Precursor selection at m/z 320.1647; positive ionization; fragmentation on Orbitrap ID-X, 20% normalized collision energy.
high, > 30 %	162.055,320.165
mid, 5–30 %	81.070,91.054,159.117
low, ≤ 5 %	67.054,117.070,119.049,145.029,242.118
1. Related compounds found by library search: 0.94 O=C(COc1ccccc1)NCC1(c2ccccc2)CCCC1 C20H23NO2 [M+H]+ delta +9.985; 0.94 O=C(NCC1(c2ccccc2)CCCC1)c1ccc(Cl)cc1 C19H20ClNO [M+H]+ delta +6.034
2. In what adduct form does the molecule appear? [M+H]+
3. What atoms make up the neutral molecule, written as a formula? C21H21NO2
4. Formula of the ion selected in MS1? C21H22NO2+
5. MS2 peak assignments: 162.055 C9H8NO2+; 159.117 C12H15+; 145.029 C9H5O2+; 91.054 C7H7+; 81.070 C6H9+
6. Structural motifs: amide, benzene ring, furan
7. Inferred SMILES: O=C(NCC1(c2ccccc2)CCCC1)c1cc2ccccc2o1
